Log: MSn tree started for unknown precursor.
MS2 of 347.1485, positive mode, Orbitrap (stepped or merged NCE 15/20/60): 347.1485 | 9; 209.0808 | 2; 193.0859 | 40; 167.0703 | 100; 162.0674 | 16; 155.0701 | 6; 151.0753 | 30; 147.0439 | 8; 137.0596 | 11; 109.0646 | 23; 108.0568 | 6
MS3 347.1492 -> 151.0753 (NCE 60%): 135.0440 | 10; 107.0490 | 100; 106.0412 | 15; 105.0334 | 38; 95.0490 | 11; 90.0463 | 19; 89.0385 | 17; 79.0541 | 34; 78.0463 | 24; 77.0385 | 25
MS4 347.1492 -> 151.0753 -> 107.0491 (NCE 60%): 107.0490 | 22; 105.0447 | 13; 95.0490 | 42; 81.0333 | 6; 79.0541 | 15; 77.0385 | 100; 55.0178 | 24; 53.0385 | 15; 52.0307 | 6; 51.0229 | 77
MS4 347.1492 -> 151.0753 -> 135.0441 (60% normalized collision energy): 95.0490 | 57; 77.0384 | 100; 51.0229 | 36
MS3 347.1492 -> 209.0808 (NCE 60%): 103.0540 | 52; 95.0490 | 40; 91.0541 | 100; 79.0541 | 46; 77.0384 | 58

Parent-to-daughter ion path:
C19H23O6+ -(C10H12O4)-> C9H11O2+ -(C2H4O)-> C7H7O+
C19H23O6+ -(C10H12O4)-> C9H11O2+ -(CH4)-> C8H7O2+
C19H23O6+ -(C8H10O2)-> C11H13O4+
{"adduct": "[M+H]+", "formula": "C19H22O6", "name": "Catechin tetramethylether", "smiles": "COc1cc(OC)c2c(c1)OC(c1ccc(OC)c(OC)c1)C(O)C2"}
